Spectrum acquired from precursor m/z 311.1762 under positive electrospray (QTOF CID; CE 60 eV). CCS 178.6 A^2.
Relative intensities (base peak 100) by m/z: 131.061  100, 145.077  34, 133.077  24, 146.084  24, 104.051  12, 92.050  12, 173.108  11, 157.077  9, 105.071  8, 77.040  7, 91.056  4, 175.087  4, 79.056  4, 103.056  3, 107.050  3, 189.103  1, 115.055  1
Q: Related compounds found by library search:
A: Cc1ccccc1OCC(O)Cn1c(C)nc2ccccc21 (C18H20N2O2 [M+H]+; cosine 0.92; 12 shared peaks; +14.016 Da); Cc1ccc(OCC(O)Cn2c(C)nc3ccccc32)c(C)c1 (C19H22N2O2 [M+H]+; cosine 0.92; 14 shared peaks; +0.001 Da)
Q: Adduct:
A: [M+H]+
Q: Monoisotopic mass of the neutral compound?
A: 310.1681
Q: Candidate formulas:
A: C14H25F3N2S (-0.4 ppm), C13H28Cl2N4 (-0.6 ppm), C19H22N2O2 (+2.6 ppm), C16H26ClF3 (+4.5 ppm), C12H27FN4S2 (+9.0 ppm); 25 CHNOPSFCl formulas within 10 ppm
Q: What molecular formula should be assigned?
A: C19H22N2O2
Q: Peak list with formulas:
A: 173.108 C11H13N2+; 146.084 C9H10N2+; 145.077 C9H9N2+; 133.077 C8H9N2+; 131.061 C8H7N2+
Q: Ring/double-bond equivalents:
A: 10
Q: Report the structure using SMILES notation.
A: O(CC(O)Cn1c(C)nc2ccccc21)c1ccc(C)c(C)c1
